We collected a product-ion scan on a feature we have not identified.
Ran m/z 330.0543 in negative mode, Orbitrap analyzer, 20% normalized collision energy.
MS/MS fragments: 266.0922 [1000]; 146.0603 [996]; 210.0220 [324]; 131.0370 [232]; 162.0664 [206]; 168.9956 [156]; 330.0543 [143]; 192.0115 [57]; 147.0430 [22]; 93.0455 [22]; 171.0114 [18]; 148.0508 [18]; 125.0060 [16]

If [M-H]- is correct, the neutral compound is 330.0543 + 1.0073 = 331.0616 Da.
Mass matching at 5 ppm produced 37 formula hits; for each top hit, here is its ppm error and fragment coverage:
C9H14N7O3PS -0.2 ppm, 67%
C10H13F4N3O3S +0.6 ppm, 66%
C15H13N3O4S -3.3 ppm, 100%
Formula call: C15H13N3O4S | -3.3 ppm | RDBE 11
Can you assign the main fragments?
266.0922 C15H12N3O2-, loss of sulfur dioxide (O2S)
210.0220 C9H8NO3S-, loss of C6H4N2O
192.0115 C9H6NO2S-, loss of C6H6N2O2
162.0664 C8H8N3O-, loss of C7H4O3S
146.0603 C9H8NO-, loss of C6H4N2O3S
131.0370 C8H5NO-, loss of C7H7N2O3S
Suggested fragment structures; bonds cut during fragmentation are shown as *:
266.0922 *c1ccccc1C(O)=C(C(=O)Nc1ccccn1)N(*)C
210.0220 *C1=C(O)c2ccccc2S(=O)(=O)N1C
192.0115 *C1=C(*)N(C)S(=O)(=O)c2ccccc21
Chemical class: Benzothiazines
These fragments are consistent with piroxicam, C15H13N3O4S (CN1C(C(=O)Nc2ccccn2)=C(O)c2ccccc2S1(=O)=O).
